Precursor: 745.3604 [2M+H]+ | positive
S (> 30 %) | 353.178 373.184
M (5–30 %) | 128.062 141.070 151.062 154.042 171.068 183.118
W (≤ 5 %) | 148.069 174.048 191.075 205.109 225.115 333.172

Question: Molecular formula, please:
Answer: C20H22F2N4O
Question: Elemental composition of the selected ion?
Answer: C40H45F4N8O2+
Question: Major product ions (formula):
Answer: 373.184 C20H23F2N4O+
Question: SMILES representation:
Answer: Cn1ncc(NC(=O)NCC(C)(C)c2ccc3ccccc3c2)c1C(F)F
Question: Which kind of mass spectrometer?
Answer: Bruker timsTOF Pro 2
Question: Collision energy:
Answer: 20/40/60 eV combined
Question: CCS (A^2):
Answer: 263.5
